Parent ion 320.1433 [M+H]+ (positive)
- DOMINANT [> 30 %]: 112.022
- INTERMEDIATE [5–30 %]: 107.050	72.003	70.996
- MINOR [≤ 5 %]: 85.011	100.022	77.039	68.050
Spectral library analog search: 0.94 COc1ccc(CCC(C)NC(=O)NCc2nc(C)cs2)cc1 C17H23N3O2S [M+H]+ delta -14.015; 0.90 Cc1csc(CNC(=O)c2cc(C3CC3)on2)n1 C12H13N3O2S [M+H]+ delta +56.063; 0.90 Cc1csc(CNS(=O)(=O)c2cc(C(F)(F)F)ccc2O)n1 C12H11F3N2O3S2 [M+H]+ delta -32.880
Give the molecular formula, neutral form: C16H21N3O2S
Annotated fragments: 112.022 C5H6NS+; 107.050 C7H7O+
Key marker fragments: 107.050 = hydroxybenzyl
Does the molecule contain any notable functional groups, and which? phenol, urea, benzene ring, thiazole
Suggested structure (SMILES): Cc1csc(CNC(=O)NC(C)CCc2ccc(O)cc2)n1
MS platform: Bruker timsTOF Pro 2
CE: 60 eV
CCS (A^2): 171.4
